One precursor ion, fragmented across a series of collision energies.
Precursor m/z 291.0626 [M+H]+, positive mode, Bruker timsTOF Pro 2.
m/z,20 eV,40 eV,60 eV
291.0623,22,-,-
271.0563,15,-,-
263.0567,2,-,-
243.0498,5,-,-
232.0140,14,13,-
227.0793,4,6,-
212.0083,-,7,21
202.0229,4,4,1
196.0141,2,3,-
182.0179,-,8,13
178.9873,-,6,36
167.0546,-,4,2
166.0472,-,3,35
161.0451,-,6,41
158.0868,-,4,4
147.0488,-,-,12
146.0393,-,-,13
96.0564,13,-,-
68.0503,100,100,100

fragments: 271.0563 C11H10ClF2N4+, 178.9873 C7H3ClF3+, 161.0451 C7H6F3N+, 96.0564 C4H6N3+
formula: C11H10ClF3N4
smiles: Cn1cc(CNc2ccc(Cl)c(C(F)(F)F)c2)nn1
